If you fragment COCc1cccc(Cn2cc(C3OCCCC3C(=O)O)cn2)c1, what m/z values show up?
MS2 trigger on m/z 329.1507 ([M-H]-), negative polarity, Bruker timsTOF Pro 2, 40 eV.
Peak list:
**LARGE, above 30% of base peak** 223.1249; 119.0607
**MEDIUM, 5-30%** 196.1135; 222.1161; 151.0871; 174.0929; 135.0808; 201.1027; 168.0688
**SMALL, below 5%** 142.0655; 194.0838; 228.1389; 150.0789; 169.0773; 207.0919; 121.0775; 221.1104; 208.1005
